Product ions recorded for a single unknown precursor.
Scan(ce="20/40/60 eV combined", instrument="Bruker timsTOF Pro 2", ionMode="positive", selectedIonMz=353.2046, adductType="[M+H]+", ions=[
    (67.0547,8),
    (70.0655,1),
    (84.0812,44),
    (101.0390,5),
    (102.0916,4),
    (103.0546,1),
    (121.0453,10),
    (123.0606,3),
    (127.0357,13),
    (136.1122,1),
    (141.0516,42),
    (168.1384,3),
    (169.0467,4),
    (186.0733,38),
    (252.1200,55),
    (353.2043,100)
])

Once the [M+H]+ adduct is accounted for, M = 353.2046 - 1.0073 = 352.1973 Da.
For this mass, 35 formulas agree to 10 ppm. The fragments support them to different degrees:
C14H32N4O2S2 +1.9 ppm, 85%
C19H26F2N2O2 +3.1 ppm, 100%
C14H27ClF2N6 +5.5 ppm, 65%
C12H23F3N8O +7.5 ppm, 91%
C14H29FN4O3S +8.2 ppm, 50%
best_formula=C19H26F2N2O2 ppm_error=+3.1 rdbe=7
Explained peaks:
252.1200 C14H16F2NO+, loss of C5H11NO
186.0733 C9H10F2NO+, loss of C10H17NO
141.0516 C8H7F2+, loss of C11H20N2O2
127.0357 C7H5F2+, loss of C12H22N2O2
121.0453 C8H6F+, loss of C11H21FN2O2
102.0916 C5H12NO+, loss of C14H15F2NO
101.0390 C8H5+, loss of C11H22F2N2O2
84.0812 C5H10N+, loss of C14H17F2NO2
67.0547 C5H7+, loss of C14H20F2N2O2
Suggested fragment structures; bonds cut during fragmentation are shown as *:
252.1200 *C1CCCC1NC(=O)CCc1cc(F)ccc1F
186.0733 *NC(=O)CCc1cc(F)ccc1F
141.0516 *CCc1cc(F)ccc1F
127.0357 *Cc1cc(F)ccc1F
Assigned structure COC1CCN(C2CCCC2NC(=O)CCc2cc(F)ccc2F)C1; molecular formula C19H26F2N2O2.
